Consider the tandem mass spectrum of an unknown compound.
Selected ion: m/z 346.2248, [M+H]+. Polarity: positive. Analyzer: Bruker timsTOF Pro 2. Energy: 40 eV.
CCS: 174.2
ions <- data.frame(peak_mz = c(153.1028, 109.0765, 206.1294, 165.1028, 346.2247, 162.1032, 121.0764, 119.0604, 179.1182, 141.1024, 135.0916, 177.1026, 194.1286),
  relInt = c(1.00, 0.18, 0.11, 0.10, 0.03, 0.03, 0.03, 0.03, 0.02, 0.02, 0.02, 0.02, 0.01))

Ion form [M+H]+; neutral M computed as 346.2248 - 1.0073 = 345.2175.
10 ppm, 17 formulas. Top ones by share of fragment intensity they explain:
C15H28FN5O3 -0.3 ppm, 88%
C16H32N3O3P -1.8 ppm, 88%
C17H32ClN3O2 -2.3 ppm, 76%
C18H27N5O2 +3.0 ppm, 100%
C15H31N5O2S -6.7 ppm, 88%
Fragment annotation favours C18H27N5O2, with a +3.0 ppm error and RDBE of 8.
Observed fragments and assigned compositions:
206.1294 C11H16N3O+, loss of C7H12N2O
165.1028 C9H13N2O+, loss of C9H15N3O
162.1032 C9H12N3+, loss of C9H16N2O2
153.1028 C8H13N2O+, loss of C10H15N3O
109.0765 C6H9N2+, loss of C12H19N3O2
Which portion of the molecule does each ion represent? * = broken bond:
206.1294 *CNCc1ccnc(N2CCOCC2)c1
165.1028 *c1ccnc(N2CCOCC2)c1
153.1028 *Cc1c(C)nn(CCO)c1C
We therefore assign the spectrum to Cc1nn(CCO)c(C)c1CNCc1ccnc(N2CCOCC2)c1, a compound of formula C18H27N5O2.
Closely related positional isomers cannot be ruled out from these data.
